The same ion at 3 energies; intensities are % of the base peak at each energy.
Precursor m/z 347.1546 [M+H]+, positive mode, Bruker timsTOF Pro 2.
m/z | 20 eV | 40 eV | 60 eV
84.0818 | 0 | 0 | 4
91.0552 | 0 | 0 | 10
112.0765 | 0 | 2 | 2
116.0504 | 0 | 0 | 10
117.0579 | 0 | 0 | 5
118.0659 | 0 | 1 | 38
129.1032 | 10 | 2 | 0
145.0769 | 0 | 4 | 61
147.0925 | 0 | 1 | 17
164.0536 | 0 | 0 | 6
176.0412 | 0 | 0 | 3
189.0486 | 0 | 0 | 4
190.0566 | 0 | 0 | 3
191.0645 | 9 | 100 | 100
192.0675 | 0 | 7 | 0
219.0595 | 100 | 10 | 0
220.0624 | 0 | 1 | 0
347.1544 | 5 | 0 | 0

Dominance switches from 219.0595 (C11H11N2OS+) to 191.0645 (C10H11N2S+) across the collision energy range.
Write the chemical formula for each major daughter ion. 219.0595 C11H11N2OS+; 191.0645 C10H11N2S+; 147.0925 C9H11N2+; 145.0769 C9H9N2+; 129.1032 C6H13N2O+; 118.0659 C8H8N+
Elemental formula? C17H22N4O2S
Predicted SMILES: Cc1nc(SCC(=O)N2CCCC(C(N)=O)C2)c(C#N)c(C)c1C
Compound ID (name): 1-{2-[(3-cyano-4,5,6-trimethylpyridin-2-yl)sulfanyl]acetyl}piperidine-3-carboxamide
